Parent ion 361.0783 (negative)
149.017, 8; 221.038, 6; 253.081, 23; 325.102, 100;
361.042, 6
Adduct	[M+Cl]-
Neutral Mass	326.1089
Candidate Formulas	C18H18N2O2S (0.0 ppm), C10H19F5N2O2S (+0.5 ppm), C16H12F2N6 (-0.8 ppm), C10H22N4O4S2 (+2.0 ppm), C20H19ClO2 (+4.7 ppm); 30 CHNOPSFCl formulas within 5 ppm
Formula	C18H18N2O2S
Fragments	325.102 C18H17N2O2S-, 253.081 C15H13N2S-, 221.038 C10H9N2O2S-, 149.017 C7H5N2S-
Neutral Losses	ClH (hydrogen chloride) to 325.102
Rdbe	11
Name	3-(2-[(2-Phenylethyl)thio]-1H-benzimidazol-1-yl)propanoic acid
Smiles	c1cccc(CCSc2nc3ccccc3n2CCC(=O)O)c1
Instrument	Orbitrap ID-X
Collision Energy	NCE 15
